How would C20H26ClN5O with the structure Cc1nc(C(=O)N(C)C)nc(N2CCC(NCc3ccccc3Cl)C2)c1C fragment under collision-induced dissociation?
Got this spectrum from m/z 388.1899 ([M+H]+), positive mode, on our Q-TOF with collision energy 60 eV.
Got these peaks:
- +++ above 30% of base peak: 125.016 [C7H6Cl+]
- ++ 5-30%: 89.040 [C7H5+] 93.046 120.066 134.073 146.073 157.077 [C10H9N2+] 162.092 174.103 [C10H12N3+] 219.125 [C11H15N4O+]
- + below 5%: 105.046
CCS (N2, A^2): 191.0
